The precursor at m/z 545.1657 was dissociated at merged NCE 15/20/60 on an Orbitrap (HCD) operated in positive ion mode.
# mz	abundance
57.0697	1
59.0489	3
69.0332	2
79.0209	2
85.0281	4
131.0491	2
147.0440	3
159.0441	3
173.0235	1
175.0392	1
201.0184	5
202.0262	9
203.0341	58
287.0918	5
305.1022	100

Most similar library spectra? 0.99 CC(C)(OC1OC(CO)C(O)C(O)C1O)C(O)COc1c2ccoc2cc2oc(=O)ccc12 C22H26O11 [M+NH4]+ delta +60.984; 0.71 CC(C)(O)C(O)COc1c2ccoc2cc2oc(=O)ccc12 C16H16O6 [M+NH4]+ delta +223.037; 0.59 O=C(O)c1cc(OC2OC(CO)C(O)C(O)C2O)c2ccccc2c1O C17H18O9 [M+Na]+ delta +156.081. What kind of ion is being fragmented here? [M+H-2H2O]+. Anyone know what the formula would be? C27H32O14. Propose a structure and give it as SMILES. CC1OC(OCC2OC(Oc3cc(O)c4c(c3)OC(c3ccc(O)cc3)CC4=O)C(O)C(O)C2O)C(O)C(O)C1O. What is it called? Naringenin-7-O-rutinoside. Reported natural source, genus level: Citrus.
